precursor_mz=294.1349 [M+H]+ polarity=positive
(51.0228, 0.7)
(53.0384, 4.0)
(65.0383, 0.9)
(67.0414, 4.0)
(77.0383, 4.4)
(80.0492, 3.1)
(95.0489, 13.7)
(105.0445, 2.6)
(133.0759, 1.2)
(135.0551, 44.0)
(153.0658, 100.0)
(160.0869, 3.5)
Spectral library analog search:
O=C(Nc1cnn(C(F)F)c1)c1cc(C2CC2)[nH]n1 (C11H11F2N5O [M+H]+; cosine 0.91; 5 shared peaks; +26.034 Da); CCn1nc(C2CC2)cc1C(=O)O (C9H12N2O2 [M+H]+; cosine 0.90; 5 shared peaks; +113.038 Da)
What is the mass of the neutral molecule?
293.1277
Candidate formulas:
C16H15N5O (-0.1 ppm), C10H20ClF4N3 (-1.9 ppm), C13H24FNOS2 (-2.4 ppm); 11 CHNOPSFCl formulas within 5 ppm
Best-fit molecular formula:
C16H15N5O
Rings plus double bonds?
12
Give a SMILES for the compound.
C1Cc2[nH]nc(C(=O)Nc3cccc(-c4ccn[nH]4)c3)c2C1
Which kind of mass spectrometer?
Orbitrap ID-X
Which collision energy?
NCE 60%
